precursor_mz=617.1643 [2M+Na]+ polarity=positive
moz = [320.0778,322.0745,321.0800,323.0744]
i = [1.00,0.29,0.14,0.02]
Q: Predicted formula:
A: C13H16ClN3O3
Q: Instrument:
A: Bruker timsTOF Pro 2
Q: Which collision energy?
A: 20/40/60 eV combined
Q: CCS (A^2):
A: 230.2
